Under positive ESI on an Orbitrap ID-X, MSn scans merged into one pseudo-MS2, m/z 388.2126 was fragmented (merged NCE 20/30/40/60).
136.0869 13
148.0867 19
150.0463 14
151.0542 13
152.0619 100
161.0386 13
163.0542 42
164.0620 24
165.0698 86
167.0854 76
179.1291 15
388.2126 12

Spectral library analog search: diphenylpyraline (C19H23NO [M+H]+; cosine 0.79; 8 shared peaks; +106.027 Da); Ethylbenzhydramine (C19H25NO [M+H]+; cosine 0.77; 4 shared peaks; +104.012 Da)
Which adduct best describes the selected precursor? [M+H]+
Neutral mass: 387.2059
What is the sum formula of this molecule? C23H25N5O
Note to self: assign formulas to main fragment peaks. 167.0854 C13H11+, 165.0698 C13H9+, 164.0620 C13H8+, 163.0542 C13H7+, 148.0867 C8H10N3+
How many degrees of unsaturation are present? 14
Best-matching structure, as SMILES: Cc1ccc(N2CC(N(C)C(=O)NC(c3ccccc3)c3ccccc3)C2)nn1
Identify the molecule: 1-(diphenylmethyl)-3-methyl-3-[1-(6-methylpyridazin-3-yl)azetidin-3-yl]urea
